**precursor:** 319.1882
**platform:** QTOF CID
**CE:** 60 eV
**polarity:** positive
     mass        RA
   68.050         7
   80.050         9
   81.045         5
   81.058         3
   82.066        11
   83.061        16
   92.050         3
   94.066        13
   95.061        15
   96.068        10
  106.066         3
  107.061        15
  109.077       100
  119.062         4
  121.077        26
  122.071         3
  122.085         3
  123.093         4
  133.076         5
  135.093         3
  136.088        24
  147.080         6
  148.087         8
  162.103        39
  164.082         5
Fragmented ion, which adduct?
[M+H]+
Empirical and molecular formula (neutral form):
C15H22N6O2
What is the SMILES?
CN1CC(NC(=O)COc2cnn(C)c2)C(c2cncn2C)C1
